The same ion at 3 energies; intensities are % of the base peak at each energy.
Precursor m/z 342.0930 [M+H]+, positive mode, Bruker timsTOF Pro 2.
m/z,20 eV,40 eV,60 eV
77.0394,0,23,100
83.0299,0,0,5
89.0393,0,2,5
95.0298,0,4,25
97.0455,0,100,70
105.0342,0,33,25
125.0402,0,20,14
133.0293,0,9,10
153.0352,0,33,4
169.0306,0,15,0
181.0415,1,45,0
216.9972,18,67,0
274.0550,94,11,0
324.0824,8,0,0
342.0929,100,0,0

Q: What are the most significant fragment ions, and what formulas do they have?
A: 274.0550 C11H13FNO4S+, 216.9972 C8H6FO4S+, 153.0352 C8H6FO2+, 125.0402 C7H6FO+, 97.0455 C6H6F+, 95.0298 C6H4F+
Q: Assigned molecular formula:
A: C14H16FN3O4S
Q: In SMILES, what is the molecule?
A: Cc1cc(C(=O)O)c(F)c(S(=O)(=O)N(C)CCn2cccn2)c1
Q: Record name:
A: 2-fluoro-5-methyl-3-{methyl[2-(1H-pyrazol-1-yl)ethyl]sulfamoyl}benzoic acid
